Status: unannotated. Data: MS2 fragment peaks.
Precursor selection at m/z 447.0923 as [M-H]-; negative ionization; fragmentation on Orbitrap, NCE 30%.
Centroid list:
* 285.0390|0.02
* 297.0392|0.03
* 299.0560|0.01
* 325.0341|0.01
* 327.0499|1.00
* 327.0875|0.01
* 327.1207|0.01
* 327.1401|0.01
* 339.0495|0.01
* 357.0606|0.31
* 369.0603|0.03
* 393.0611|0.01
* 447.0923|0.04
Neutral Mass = 448.1006
Precursor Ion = C21H19O11-
Fragments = 369.0603 C19H13O8-; 357.0606 C18H13O8-; 327.0499 C17H11O7-; 297.0392 C16H9O6-
Formula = C21H20O11
Rdbe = 12
Class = Flavonoids / Flavonoid glycosides
Np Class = Shikimates and Phenylpropanoids > Flavonoids
Groups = phenol; alcohol; benzene ring
Name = Orientin
Smiles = O=c1cc(-c2ccc(O)c(O)c2)oc2c(C3OC(CO)C(O)C(O)C3O)c(O)cc(O)c12
Reported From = Passiflora incarnata, Vitex polygama, among others
